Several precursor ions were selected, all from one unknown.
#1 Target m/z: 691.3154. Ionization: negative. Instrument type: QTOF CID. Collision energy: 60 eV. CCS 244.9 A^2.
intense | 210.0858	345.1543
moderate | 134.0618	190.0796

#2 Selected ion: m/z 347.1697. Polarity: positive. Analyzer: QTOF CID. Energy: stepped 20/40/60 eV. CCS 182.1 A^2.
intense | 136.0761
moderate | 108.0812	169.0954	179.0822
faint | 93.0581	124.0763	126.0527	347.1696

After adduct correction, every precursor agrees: 346.1613 from 691.3154 as [2M-H]-; 346.1624 from 347.1697 as [M+H]+.
Determine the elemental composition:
C15H21F3N4O2
Annotate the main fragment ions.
from the [M+H]+ precursor, 179.0822 C9H11N2O2+, 169.0954 C6H12F3N2+, 136.0761 C8H10NO+, 108.0812 C7H10N+
Can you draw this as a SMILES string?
Cc1cc(C)c(CNC(=O)N2CCN(CC(F)(F)F)CC2)c(=O)[nH]1
Name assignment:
N-[(4,6-dimethyl-2-oxo-1,2-dihydropyridin-3-yl)methyl]-4-(2,2,2-trifluoroethyl)piperazine-1-carboxamide
